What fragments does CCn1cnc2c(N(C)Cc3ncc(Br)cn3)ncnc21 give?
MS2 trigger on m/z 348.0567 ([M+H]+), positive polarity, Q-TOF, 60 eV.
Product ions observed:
- >30%: 93.0327, 119.0360 [C5H3N4+], 120.0436 [C5H4N4+], 121.0514 [C5H5N4+], 135.0678 [C6H7N4+], 148.0623 [C6H6N5+], 148.0751 [C7H8N4+], 149.0701 [C6H7N5+], 149.0827 [C7H9N4+], 162.0780 [C7H8N5+], 190.1092 [C9H12N5+]
- 5-30%: 147.0671 [C7H7N4+]
